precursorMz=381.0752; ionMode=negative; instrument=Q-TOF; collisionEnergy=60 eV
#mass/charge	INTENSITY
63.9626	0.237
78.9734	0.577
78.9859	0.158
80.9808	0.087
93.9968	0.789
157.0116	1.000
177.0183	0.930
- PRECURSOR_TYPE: [M-H]-
- Monoisotopic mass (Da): 382.0821
- Which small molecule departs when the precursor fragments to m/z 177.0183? C7H12N2O3S
- Formula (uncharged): C17H19FN2O3S2
- Top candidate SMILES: c1(F)ccccc1-c1ccc(C(=O)N2CCCC(NS(C)(=O)=O)C2)s1
